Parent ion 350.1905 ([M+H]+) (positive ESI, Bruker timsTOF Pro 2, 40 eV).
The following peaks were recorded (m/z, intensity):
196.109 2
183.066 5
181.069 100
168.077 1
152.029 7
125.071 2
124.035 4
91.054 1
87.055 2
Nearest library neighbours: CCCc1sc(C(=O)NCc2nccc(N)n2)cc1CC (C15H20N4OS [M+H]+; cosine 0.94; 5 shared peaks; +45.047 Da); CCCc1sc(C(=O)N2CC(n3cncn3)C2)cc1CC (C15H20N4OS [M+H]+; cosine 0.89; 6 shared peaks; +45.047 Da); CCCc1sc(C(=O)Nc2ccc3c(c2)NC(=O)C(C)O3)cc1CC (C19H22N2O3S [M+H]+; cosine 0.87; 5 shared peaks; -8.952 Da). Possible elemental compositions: C13H22F3N7O (-1.6 ppm), C18H27N3O2S (+2.4 ppm), C20H25F2NO2 (-6.0 ppm); 38 CHNOPSFCl formulas within 10 ppm. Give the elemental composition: C18H27N3O2S. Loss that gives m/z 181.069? C8H15N3O. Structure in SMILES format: CCc1cc(C(=O)N2CCC(N3CCNC3=O)CC2)sc1CCC.
